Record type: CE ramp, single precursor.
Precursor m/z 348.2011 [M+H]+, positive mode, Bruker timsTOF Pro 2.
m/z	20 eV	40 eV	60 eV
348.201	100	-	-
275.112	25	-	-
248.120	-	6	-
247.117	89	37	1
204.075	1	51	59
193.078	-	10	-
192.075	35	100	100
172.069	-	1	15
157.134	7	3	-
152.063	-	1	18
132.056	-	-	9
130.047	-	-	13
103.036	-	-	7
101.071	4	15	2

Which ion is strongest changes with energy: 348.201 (C15H25F3N5O+) at the low end, 192.075 (C7H9F3N3+) at the high end.
1. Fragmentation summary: 275.112 C11H14F3N4O+; 247.117 C10H14F3N4+; 204.075 C8H9F3N3+; 192.075 C7H9F3N3+; 172.069 C7H8F2N3+; 101.071 C4H9N2O+
2. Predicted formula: C15H24F3N5O
3. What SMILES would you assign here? CC(NCc1nnc2n1CC(C(F)(F)F)CC2)C(=O)NC(C)(C)C
